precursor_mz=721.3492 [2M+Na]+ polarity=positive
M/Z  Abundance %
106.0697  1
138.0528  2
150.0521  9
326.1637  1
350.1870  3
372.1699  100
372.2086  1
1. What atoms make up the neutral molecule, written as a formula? C18H24FN3O3
2. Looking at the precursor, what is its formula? C36H48F2N6NaO6+
3. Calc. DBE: 8
4. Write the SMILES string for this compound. O=C(O)C1CCCN1CCC(=O)N1CCN(c2ccc(F)cc2)CC1
5. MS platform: Bruker timsTOF Pro 2
6. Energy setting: stepped 20/40/60 eV
7. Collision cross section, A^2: 258.8
